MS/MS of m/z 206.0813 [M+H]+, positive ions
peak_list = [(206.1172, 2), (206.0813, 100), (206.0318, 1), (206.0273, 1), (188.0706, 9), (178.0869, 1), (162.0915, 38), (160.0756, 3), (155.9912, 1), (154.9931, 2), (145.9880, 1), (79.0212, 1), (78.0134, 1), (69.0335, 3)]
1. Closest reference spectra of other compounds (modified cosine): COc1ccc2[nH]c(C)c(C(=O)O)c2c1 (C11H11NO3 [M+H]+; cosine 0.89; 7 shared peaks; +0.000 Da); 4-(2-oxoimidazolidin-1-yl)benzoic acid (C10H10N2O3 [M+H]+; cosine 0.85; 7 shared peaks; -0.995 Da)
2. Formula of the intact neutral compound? C11H11NO3
3. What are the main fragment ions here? 188.0706 C11H10NO2+; 162.0915 C10H12NO+
4. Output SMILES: O=C(O)c1ccc(N2CCCC2=O)cc1
5. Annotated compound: 4-(2-Oxo-pyrrolidin-1-yl)-benzoic acid
6. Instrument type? Orbitrap ID-X
7. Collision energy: NCE 20
